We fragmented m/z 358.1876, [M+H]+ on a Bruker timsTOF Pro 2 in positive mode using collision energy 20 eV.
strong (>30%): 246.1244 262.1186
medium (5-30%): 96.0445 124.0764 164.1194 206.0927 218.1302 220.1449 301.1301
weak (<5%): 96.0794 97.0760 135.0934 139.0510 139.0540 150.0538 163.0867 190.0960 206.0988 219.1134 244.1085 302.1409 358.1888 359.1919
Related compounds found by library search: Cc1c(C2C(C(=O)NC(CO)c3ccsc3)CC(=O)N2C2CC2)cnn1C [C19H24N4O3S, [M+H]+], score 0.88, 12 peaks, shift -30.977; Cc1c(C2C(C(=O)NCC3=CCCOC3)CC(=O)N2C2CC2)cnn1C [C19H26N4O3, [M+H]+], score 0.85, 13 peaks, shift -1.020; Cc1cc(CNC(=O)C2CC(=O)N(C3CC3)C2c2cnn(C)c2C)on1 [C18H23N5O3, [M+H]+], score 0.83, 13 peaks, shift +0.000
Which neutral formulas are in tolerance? C18H23N5O3 (+0.7 ppm), C12H25F2N5O5 (-5.7 ppm), C11H28FN7OS2 (+6.3 ppm); 45 CHNOPSFCl formulas within 10 ppm
Identify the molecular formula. C18H23N5O3
What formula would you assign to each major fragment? 301.1301 C15H17N4O3+, 262.1186 C13H16N3O3+, 246.1244 C13H16N3O2+, 220.1449 C12H18N3O+, 218.1302 C12H16N3O+, 206.0927 C10H12N3O2+, 124.0764 C7H10NO+, 96.0445 C5H6NO+
Propose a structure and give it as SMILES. Cc1ncc(CNC(=O)C2CC(=O)N(C3CC3)C2c2cnn(C)c2C)o1
